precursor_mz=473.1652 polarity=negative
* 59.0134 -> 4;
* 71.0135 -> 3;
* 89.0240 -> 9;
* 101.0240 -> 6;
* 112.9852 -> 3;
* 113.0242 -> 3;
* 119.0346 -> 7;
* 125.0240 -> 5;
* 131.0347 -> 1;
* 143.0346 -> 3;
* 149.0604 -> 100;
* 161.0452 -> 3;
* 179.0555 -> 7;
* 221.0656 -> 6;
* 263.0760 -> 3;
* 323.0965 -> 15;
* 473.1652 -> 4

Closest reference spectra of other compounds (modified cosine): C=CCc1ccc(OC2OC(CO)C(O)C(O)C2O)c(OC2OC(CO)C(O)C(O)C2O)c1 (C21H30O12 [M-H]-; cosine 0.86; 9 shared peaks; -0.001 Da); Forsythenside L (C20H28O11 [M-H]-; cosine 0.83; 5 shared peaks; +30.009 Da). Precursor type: [M-H]-. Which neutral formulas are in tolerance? C24H20F2N8O (-0.7 ppm), C21H30O12 (-2.6 ppm), C21H21F3N8O2 (-3.1 ppm), C15H29ClF2N8O3S (-3.2 ppm), C17H33Cl2FN6O2S (-4.6 ppm); 145 CHNOPSFCl formulas within 5 ppm. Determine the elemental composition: C21H30O12. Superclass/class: Organic oxygen compounds > Organooxygen compounds > Carbohydrates and carbohydrate conjugates. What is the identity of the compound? beta-D-Glucopyranoside, 2-hydroxy-4-(2-propen-1-yl)phenyl 6-O-beta-D-glucopyranosyl-. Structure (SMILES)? OC1C(O)C(COC2OC(CO)C(O)C(O)C2O)OC(Oc2ccc(CC=C)cc2O)C1O. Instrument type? Orbitrap ID-X. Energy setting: NCE 20%.
